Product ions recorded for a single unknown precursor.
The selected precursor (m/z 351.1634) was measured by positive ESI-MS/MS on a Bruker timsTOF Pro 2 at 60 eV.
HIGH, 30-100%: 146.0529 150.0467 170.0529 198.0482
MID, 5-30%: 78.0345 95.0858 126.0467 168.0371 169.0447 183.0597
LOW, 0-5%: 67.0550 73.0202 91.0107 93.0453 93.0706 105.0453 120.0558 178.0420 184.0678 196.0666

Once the [M+H]+ adduct is accounted for, M = 351.1634 - 1.0073 = 350.1561 Da.
60 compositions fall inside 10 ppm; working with C17H20F2N4O2 (+2.0 ppm; RDBE 9).
My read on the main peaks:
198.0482 C8H6F2N3O+, loss of C9H15NO
170.0529 C7H6F2N3+, loss of C10H15NO2
168.0371 C7H4F2N3+, loss of C10H17NO2
150.0467 C7H5FN3+, loss of C10H16FNO2
120.0558 C6H6N3+, loss of C11H15F2NO2
95.0858 C7H11+, loss of C10H10F2N4O2
Substructure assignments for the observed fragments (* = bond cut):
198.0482 *C(=O)c1ccc2nnc(C(F)F)n2c1
170.0529 *c1ccc2nnc(C(F)F)n2c1
168.0371 *c1ccc2nnc(C(F)F)n2c1
120.0558 *c1ccc2nnc(*)n2c1
The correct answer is 10-[3-(difluoromethyl)-[1,2,4]triazolo[4,3-a]pyridine-6-carbonyl]-7-oxa-10-azaspiro[4.6]undecane, C17H20F2N4O2, SMILES O=C(c1ccc2nnc(C(F)F)n2c1)N1CCOCC2(CCCC2)C1.
